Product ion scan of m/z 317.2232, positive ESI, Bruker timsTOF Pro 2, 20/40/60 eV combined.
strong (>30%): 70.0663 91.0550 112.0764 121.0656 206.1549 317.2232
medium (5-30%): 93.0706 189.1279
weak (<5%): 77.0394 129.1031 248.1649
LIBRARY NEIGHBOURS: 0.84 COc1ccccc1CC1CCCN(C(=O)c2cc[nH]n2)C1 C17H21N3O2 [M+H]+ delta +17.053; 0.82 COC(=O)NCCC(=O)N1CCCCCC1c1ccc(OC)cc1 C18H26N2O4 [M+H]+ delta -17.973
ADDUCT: [M+H]+
NEUTRAL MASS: 316.2151
CANDIDATE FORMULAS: C19H28N2O2 (+2.7 ppm), C9H26F2N8O2 (+3.9 ppm), C14H28F4N2O (+6.8 ppm); 12 CHNOPSFCl formulas within 10 ppm
FORMULA: C19H28N2O2
FRAGMENTS: 206.1549 C13H20NO+, 189.1279 C13H17O+, 129.1031 C6H13N2O+, 121.0656 C8H9O+, 112.0764 C6H10NO+, 93.0706 C7H9+, 91.0550 C7H7+, 70.0663 C4H8N+
RDBE: 7
SMILES: COc1ccccc1C1(CNC2CCCNC(=O)C2)CCCC1
NAME: 4-({[1-(2-methoxyphenyl)cyclopentyl]methyl}amino)azepan-2-one
